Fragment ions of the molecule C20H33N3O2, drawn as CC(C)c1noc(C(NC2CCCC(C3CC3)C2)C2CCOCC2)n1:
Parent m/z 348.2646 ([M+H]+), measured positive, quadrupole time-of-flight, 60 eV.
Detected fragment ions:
m/z 65.039 height 0.04 assignment C5H5+
m/z 67.054 height 0.26 assignment C5H7+
m/z 69.070 height 0.07 assignment C5H9+
m/z 77.039 height 0.12 assignment C6H5+
m/z 79.054 height 0.48 assignment C6H7+
m/z 81.070 height 1.00 assignment C6H9+
m/z 95.086 height 0.06 assignment C7H11+
m/z 96.081 height 0.05 assignment C6H10N+
m/z 97.065 height 0.55 assignment C6H9O+
m/z 114.092 height 0.09 assignment C6H12NO+
m/z 154.123 height 0.03 assignment C9H16NO+
CCS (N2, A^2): 186.2
